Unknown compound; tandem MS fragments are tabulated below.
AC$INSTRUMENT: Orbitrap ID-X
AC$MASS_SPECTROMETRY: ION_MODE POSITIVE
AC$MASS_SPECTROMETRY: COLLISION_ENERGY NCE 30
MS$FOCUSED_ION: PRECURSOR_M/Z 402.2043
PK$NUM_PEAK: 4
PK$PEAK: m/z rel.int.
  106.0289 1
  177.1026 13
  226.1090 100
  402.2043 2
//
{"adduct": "[M+H]+", "neutral_mass": "401.1964", "precursor_ion": "C22H24N7O+", "fragments": "226.1090 C12H12N5+, 177.1026 C10H13N2O+", "formula": "C22H23N7O", "rdbe": "15", "groups": "amide; benzene ring; pyridine; pyrazole; pyrimidine", "smiles": "Cc1ccc(-c2nn(C(C)(C)CNC(=O)c3ccncc3)c3ncnc(N)c23)cc1"}
